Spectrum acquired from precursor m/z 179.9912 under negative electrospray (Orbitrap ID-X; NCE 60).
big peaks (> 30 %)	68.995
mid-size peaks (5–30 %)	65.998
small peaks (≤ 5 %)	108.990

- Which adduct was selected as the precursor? [M-H]-
- Monoisotopic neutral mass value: 180.9987
- Provide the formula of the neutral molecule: C5H2F3NO3
- For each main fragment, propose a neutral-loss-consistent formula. 68.995 CF3-, 65.998 C3NO-
- Key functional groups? carboxylic acid; trifluoromethyl
- SMILES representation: O=C(O)c1coc(C(F)(F)F)n1
